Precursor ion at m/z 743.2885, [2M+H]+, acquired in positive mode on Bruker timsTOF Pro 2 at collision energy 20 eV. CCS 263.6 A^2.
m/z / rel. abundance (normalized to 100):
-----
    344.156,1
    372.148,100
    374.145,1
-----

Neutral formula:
C20H22ClN3O2
What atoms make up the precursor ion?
C40H45Cl2N6O4+
Can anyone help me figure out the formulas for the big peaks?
372.148 C20H23ClN3O2+
